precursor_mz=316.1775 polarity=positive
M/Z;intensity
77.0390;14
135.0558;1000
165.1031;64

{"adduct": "[M+H]+", "candidate_formulas": "C16H21N5O2 (+2.2 ppm), C11H22ClN9 (+4.9 ppm), C11H27FN3O4P (-6.7 ppm), C11H19F2N9 (-9.3 ppm); 24 CHNOPSFCl formulas within 10 ppm", "formula": "C16H21N5O2", "groups": "amide; piperidine; pyrazole", "smiles": "N1(C(=O)c2cc3n(n2)CCC3)CCCC(c2nnc(C)o2)C1C", "instrument": "Bruker timsTOF Pro 2", "collision_energy": "40 eV", "ccs": "176.2"}
